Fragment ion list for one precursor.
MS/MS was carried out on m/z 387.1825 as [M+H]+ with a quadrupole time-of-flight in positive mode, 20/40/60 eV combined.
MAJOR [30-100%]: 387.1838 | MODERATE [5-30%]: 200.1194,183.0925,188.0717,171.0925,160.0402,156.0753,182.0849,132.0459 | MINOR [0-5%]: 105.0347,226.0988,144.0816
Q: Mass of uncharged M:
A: 386.1743
Q: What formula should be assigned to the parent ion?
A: C23H23N4O2+
Q: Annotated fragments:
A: 200.1194 C12H14N3+; 188.0717 C11H10NO2+; 183.0925 C12H11N2+
Q: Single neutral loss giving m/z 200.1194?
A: C11H9NO2
Q: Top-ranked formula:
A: C23H22N4O2
Q: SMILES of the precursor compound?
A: CCOc1ccc2cc(C(=O)N3CCc4c(cnn4-c4ccccc4)C3)[nH]c2c1
